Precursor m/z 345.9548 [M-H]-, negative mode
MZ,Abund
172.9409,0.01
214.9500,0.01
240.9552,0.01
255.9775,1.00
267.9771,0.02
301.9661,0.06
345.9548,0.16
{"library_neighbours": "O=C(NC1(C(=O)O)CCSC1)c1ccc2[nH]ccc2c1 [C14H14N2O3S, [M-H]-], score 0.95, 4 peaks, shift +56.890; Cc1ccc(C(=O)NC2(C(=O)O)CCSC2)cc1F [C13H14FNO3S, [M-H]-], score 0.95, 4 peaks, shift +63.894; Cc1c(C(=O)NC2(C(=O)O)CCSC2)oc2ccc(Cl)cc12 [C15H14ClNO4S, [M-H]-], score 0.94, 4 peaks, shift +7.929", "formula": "C12H11BrFNO3S", "smiles": "C1(NC(=O)c2ccc(Br)c(F)c2)(C(=O)O)CCSC1", "name": "3-(4-bromo-3-fluorobenzamido)thiolane-3-carboxylic acid", "instrument": "Bruker timsTOF Pro 2", "collision_energy": "20 eV", "ccs": "167.5"}
